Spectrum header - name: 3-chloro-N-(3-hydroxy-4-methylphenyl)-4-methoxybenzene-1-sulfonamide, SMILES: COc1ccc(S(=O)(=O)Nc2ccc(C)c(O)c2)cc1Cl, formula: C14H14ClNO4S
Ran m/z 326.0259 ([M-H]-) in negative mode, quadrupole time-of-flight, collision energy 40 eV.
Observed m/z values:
125.988; 36
126.996; 26 C6H4ClO-
140.003; 100
141.983; 25
182.061; 26
190.957; 38 C6H4ClO3S-
191.998; 30
196.039; 30
207.022; 59
210.055; 45
211.063; 30
247.040; 36
CCS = 173.8
